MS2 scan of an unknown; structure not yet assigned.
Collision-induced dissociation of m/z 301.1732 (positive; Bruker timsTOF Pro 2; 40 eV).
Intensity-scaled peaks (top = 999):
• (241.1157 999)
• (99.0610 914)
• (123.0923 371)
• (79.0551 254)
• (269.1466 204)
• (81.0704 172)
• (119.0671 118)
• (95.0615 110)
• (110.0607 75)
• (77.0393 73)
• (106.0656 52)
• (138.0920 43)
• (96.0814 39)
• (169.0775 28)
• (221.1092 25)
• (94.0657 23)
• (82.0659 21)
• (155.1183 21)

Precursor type [M+H]+; M(neutral) = 301.1732 - 1.0073 = 300.1659 Da.
Candidate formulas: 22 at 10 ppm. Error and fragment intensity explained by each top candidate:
C16H26FO2P +1.6 ppm, 89%
C15H22F2N2O2 +3.3 ppm, 99%
C18H21FN2O +7.1 ppm, 97%
C8H19F3N8O +8.4 ppm, 81%
Only C15H22F2N2O2 explains m/z 119.0671, assigning it to C6H9F2+; C18H21FN2O does not.
Looks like C15H22F2N2O2 is the answer: fragments fit, +3.3 ppm, RDBE 5.
Going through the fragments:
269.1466 C14H19F2N2O+, loss of methanol (CH4O)
241.1157 C12H15F2N2O+, loss of C3H8O
119.0671 C6H9F2+, loss of C9H14N2O2
99.0610 C6H8F+, loss of C9H15FN2O2
81.0704 C6H9+, loss of C9H14F2N2O2
Structural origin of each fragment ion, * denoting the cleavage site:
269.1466 *CCC1(c2noc(C3CCCC(F)(F)C3)n2)CCC1
241.1157 *C1(c2noc(C3CCCC(F)(F)C3)n2)CCC1
119.0671 *C1CCCC(F)(F)C1
81.0704 *CCC1(*)CCC1
Confirmed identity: 5-(3,3-difluorocyclohexyl)-3-[1-(2-methoxyethyl)cyclobutyl]-1,2,4-oxadiazole, C15H22F2N2O2, COCCC1(c2noc(C3CCCC(F)(F)C3)n2)CCC1
